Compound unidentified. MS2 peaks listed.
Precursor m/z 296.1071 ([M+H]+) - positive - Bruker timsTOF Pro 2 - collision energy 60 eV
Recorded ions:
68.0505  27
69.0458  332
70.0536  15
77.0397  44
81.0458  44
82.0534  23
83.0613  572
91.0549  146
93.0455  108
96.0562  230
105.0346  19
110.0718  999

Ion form [M+H]+; neutral M computed as 296.1071 - 1.0073 = 295.0998.
Mass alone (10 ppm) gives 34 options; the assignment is C13H17N3O3S, error +2.6 ppm, RDBE 7.
Explaining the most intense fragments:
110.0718 C5H8N3+, loss of C8H10O3S
96.0562 C4H6N3+, loss of C9H12O3S
91.0549 C7H7+, loss of C6H11N3O3S
83.0613 C4H7N2+, loss of C9H11NO3S
69.0458 C3H5N2+, loss of C10H13NO3S
Fragment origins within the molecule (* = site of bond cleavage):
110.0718 *N(C)c1cnn(C)c1
91.0549 *c1ccc(C)cc1*
83.0613 *c1cnn(C)c1
69.0458 *c1cnn(*)c1
Result: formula C13H17N3O3S, SMILES COc1ccc(C)cc1S(=O)(=O)N(C)c1cnn(C)c1
